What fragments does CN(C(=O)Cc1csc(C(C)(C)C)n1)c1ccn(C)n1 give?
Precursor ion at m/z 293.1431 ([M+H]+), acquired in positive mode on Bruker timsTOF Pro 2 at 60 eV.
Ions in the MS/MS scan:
weak (0-5%): 110.072 154.069 167.040 | medium (5-30%): 70.996 96.056 | strong (30-100%): 97.064 98.006 112.087
